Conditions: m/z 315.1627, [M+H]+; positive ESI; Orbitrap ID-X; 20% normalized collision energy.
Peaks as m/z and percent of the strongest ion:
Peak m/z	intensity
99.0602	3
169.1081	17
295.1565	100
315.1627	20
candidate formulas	C14H20F2N4O2 (0.0 ppm), C10H27N4O3PS (+4.1 ppm), C18H28Cl2 (-4.4 ppm); 16 CHNOPSFCl formulas within 5 ppm
formula	C14H20F2N4O2
fragments	295.1565 C14H20FN4O2+, 169.1081 C7H13N4O+
smiles	O=C(C1CCC(F)(F)CC1)N1CCCC(c2nc(=O)[nH][nH]2)C1
